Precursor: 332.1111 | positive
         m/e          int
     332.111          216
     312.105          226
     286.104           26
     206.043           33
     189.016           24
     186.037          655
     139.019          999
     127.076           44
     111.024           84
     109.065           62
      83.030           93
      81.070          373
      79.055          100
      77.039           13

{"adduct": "[M+H]+", "candidate_formulas": "C11H26NO4PS2 (-0.8 ppm), C11H22ClNO8 (+1.3 ppm), C15H16F3NO4 (+2.1 ppm), C9H18FN3O9 (+3.4 ppm), C8H13F4N7O3 (+6.7 ppm); 64 CHNOPSFCl formulas within 10 ppm", "formula": "C15H16F3NO4", "groups": "carboxylic acid, amide, benzene ring, aryl fluoride", "smiles": "O=C(NC1CCC(C(=O)O)CC1)c1ccc(F)cc1OC(F)F", "instrument": "Bruker timsTOF Pro 2", "collision_energy": "20/40/60 eV combined", "ccs": "174.5"}
